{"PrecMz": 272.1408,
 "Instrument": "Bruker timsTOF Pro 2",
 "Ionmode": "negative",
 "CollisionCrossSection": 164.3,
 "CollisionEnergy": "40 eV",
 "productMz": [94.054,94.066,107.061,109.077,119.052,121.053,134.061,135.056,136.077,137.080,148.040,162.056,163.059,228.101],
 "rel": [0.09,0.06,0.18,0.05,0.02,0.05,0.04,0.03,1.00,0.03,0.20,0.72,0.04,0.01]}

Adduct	[M-H]-
Formula	C15H19N3O2
Smiles	Cc1cc(C)c(NC(=O)Cc2c(C)n[nH]c2C)cc1O
